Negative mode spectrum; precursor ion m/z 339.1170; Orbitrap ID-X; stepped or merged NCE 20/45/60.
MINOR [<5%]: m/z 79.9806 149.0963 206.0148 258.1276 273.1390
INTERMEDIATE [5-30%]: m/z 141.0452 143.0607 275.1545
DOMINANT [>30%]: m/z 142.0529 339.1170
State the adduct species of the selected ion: [M-H]-. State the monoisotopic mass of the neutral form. 340.1245. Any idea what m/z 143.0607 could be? C9H7N2-. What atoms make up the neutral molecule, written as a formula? C19H20N2O2S. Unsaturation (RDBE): 11. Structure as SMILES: Cc1cc(C)c(C)c(S(=O)(=O)Nc2cnc3ccccc3c2)c1C.
